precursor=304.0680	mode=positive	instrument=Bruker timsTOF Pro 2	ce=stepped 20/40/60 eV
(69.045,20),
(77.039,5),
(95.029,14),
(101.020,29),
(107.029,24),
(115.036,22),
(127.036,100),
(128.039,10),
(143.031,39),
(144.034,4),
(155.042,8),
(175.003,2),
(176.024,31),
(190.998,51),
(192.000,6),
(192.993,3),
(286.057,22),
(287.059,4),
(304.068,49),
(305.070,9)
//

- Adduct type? [M+H]+
- What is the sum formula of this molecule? C10H11F2N5O2S
- Assigned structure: Cc1cc(S(=O)(=O)NCc2nnn(C)n2)c(F)cc1F
